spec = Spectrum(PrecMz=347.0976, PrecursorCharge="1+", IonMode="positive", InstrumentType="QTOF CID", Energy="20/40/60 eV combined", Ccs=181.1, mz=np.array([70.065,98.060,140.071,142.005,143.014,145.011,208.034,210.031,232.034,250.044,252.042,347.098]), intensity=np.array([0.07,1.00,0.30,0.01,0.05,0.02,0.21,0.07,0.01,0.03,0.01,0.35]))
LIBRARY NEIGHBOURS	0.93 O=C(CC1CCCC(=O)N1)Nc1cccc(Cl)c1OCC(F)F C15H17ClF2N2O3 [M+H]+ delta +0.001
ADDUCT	[M+H]+
FORMULA	C15H17ClF2N2O3
PRECURSOR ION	C15H18ClF2N2O3+
FRAGMENTS	250.044 C10H11ClF2NO2+; 208.034 C8H9ClF2NO+; 98.060 C5H8NO+; 70.065 C4H8N+
SMILES	O=C(CC1CCCC(=O)N1)Nc1ccc(Cl)cc1OCC(F)F
